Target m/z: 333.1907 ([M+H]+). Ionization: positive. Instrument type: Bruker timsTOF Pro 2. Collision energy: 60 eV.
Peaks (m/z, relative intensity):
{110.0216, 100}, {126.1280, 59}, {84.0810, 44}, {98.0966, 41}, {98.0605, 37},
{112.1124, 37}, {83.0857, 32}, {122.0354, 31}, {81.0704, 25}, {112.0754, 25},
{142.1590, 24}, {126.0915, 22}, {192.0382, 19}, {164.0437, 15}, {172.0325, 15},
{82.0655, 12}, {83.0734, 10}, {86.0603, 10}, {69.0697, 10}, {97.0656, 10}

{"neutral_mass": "332.1824", "precursor_ion": "C15H24F3N4O+", "fragments": "126.1280 C8H16N+; 122.0354 C5H4N3O+; 112.1124 C7H14N+; 98.0966 C6H12N+; 98.0605 C5H8NO+; 84.0810 C5H10N+; 83.0857 C6H11+; 81.0704 C6H9+", "formula": "C15H23F3N4O", "rdbe": "5", "groups": "urea, pyrazole, trifluoromethyl", "smiles": "CC(C)C1CCCN(C(=O)Nc2cnn(CC(F)(F)F)c2)CC1"}
